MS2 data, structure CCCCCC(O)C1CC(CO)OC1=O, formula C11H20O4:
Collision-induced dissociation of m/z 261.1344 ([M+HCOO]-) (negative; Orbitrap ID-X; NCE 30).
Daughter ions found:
44.9978:31[CHO2-] 59.0135:5[C2H3O2-] 97.0656:3[C6H9O-] 101.0241:4[C4H5O3-] 125.0969:85[C8H13O-] 141.0920:4[C8H13O2-] 171.1026:2[C9H15O3-] 187.0973:100[C9H15O4-] 261.1336:3
